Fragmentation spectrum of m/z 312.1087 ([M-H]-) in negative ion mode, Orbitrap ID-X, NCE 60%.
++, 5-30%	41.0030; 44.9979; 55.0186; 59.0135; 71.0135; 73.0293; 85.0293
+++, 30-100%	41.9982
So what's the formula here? C14H19NO7
Which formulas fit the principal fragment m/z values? 71.0135 C3H3O2-; 59.0135 C2H3O2-; 55.0186 C3H3O-; 44.9979 CHO2-; 41.9982 CNO-
Class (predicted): Fatty acyl glycosides
What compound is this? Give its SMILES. NC(=O)C(OC1OC(CO)C(O)C(O)C1O)c1ccccc1
Which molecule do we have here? (2R)-2-phenyl-2-[(2S,3R,4S,5S,6R)-3,4,5-trihydroxy-6-(hydroxymethyl)oxan-2-yl]oxyacetamide
